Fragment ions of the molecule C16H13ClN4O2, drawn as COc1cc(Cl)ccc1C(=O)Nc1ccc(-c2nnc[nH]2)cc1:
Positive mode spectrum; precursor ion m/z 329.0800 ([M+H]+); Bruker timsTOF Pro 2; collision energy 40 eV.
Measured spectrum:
- > 30 %: 160.075 / 169.006
- 5–30 %: 107.049 / 111.000 / 135.056 / 154.990 / 162.067 / 187.062 / 329.082
- ≤ 5 %: 125.988 / 313.049
Collision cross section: 183.7
